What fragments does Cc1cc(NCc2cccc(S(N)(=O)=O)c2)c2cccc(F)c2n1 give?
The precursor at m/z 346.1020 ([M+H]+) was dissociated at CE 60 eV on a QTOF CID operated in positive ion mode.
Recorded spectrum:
77.0399 77
79.0555 56
89.0398 8
90.0473 10
91.0556 11
106.0660 14
148.0566 58
149.0641 80
157.0764 7
170.0277 29
175.0672 20
176.0752 100
177.0827 70
189.0827 8
265.1146 19
266.1208 11
Ion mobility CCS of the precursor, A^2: 180.3
